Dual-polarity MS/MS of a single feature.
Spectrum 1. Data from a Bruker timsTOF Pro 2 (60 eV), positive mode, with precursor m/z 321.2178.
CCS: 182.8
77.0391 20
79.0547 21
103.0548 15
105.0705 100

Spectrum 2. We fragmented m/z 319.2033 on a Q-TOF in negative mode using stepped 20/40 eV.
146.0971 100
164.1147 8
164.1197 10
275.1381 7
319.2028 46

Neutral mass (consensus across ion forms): 320.2105 from 321.2178 as [M+H]+, 320.2106 from 319.2033 as [M-H]-
Question: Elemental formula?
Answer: C18H28N2O3
Question: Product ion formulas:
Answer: from the [M-H]- precursor, 275.1381 C15H19N2O3-; 146.0971 C10H12N-
Question: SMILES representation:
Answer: Cc1ccc(CN(CCO)C(=O)NC2CC(C)OC(C)C2)cc1
